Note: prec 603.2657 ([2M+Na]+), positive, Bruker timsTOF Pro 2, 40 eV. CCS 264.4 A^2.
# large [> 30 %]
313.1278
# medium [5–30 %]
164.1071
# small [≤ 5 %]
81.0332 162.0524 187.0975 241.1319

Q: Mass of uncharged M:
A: 290.1379
Q: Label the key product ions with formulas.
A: 313.1278 C14H18N4NaO3+, 164.1071 C10H14NO+
Q: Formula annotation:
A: C14H18N4O3
Q: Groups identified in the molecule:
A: ester; methoxy; tertiary amine; piperidine; furan
Q: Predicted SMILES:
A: COC(=O)c1cn(C2CCN(Cc3ccco3)CC2)nn1
